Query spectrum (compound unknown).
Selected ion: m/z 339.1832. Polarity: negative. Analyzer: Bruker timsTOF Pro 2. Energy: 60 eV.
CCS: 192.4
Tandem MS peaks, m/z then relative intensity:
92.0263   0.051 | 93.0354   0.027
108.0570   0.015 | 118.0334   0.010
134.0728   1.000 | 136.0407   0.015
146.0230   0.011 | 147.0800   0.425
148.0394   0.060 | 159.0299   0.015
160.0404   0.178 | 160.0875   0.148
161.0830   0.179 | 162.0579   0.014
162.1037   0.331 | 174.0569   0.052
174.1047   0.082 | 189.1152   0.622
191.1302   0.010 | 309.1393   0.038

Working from [M-H]-: M = 339.1832 + 1.0073 = 340.1905 Da.
Accurate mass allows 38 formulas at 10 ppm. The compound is C19H24N4O2 (+1.6 ppm, 10 rings plus double bonds).
Product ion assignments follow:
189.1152 C10H13N4-, loss of C9H10O2
174.1047 C10H12N3-, loss of C9H11NO2
162.1037 C9H12N3-, loss of C10H11NO2
161.0830 C8H9N4-, loss of C11H14O2
160.0875 C9H10N3-, loss of C10H13NO2
160.0404 C9H6NO2-, loss of C10H17N3
134.0728 C7H8N3-, loss of C12H15NO2
Each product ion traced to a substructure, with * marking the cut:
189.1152 *N1CCC(c2n[nH]c(C3CC3)n2)CC1
174.1047 *CCC(CC*)c1n[nH]c(C2CC2)n1
160.0404 *N(*)C(=O)c1cccc(OCC)c1
Conclusion: 4-(5-cyclopropyl-1H-1,2,4-triazol-3-yl)-1-(3-ethoxybenzoyl)piperidine, C19H24N4O2, CCOc1cccc(C(=O)N2CCC(c3n[nH]c(C4CC4)n3)CC2)c1.
